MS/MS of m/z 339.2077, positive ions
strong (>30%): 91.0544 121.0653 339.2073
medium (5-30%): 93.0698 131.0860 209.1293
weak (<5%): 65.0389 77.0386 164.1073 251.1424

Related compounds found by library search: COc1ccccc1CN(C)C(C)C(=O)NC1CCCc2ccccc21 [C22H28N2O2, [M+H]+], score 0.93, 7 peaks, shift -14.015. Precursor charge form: [M+H]+. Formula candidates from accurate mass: C14H26N8S (+0.9 ppm), C21H26N2O2 (+2.9 ppm), C15H31ClN2O4 (+9.4 ppm), C14H31N2O5P (+9.9 ppm); 29 CHNOPSFCl formulas within 10 ppm. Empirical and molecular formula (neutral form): C21H26N2O2. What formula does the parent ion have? C21H27N2O2+. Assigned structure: C(=O)(CN(C)Cc1ccccc1OC)NC1CCCc2ccccc21. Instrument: Bruker timsTOF Pro 2. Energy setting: 20/40/60 eV combined. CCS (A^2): 185.9.
